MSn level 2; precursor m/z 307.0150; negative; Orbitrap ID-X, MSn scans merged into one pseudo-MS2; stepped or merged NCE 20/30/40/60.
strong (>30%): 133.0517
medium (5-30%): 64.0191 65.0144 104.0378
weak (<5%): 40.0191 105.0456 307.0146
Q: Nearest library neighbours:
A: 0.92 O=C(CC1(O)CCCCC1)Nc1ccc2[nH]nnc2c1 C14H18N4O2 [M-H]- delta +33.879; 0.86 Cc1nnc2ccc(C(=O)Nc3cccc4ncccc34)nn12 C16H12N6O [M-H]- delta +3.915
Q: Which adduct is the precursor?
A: [M-H]-
Q: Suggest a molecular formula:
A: C13H10Cl2N4O
Q: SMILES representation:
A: Oc1c(Cl)cc(Cl)cc1CNc1ccc2n[nH]nc2c1
